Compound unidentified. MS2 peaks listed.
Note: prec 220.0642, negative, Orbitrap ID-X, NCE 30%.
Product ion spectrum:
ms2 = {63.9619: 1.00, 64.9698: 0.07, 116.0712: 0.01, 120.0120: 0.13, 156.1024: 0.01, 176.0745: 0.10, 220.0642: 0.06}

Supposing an [M-H]- ion, M works out to 220.0642 + 1.0073 = 221.0715 Da.
5 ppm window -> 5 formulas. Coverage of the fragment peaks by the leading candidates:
C9H8FN5O +0.9 ppm, 10%
C11H12ClN3 -2.3 ppm, 0%
C8H15NO4S -3.2 ppm, 100%
C6H9F2N5O2 -4.3 ppm, 18%
Assigning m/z 63.9619 as O2S- works for C8H15NO4S; the same peak has no subformula in C6H9F2N5O2.
Best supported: C8H15NO4S, mass error -3.2 ppm, RDBE 2.
Fragment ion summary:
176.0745 C7H14NO2S-, loss of carbon dioxide (CO2)
120.0120 C3H6NO2S-, loss of C5H8O2
64.9698 HO2S-, loss of C8H13NO2
63.9619 O2S-, loss of C8H14NO2
Explained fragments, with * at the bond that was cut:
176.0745 *C(C(C)C)N1CCCS1(=O)=O
120.0120 *N1CCCS1(=O)=O
Final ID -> CC(C)C(C(=O)O)N1CCCS1(=O)=O | C8H15NO4S
